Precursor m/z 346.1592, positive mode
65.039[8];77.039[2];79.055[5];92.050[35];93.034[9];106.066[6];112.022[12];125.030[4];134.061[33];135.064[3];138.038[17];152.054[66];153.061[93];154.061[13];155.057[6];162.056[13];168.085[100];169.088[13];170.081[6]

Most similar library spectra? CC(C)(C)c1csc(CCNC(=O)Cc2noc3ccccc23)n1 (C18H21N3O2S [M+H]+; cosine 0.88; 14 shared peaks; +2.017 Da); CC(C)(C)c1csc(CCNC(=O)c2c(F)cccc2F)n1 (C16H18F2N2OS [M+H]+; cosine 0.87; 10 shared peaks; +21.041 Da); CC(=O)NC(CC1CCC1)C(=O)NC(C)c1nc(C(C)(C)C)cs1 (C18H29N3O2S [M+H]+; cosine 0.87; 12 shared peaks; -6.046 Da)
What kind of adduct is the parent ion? [M+H]+
Deduce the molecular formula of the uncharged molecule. C18H23N3O2S
Deduce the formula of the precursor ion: C18H24N3O2S+
Which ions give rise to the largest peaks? 168.085 C9H14NS+, 153.061 C8H11NS+, 152.054 C8H10NS+
Peaks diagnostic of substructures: 77.039 = phenyl
Groups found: amide; benzene ring; thiazole
Candidate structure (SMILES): CC(=O)Nc1cccc(C(=O)NCCc2nc(C(C)(C)C)cs2)c1
Which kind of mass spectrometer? Bruker timsTOF Pro 2
CE: 60 eV
Collision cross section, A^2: 188.4
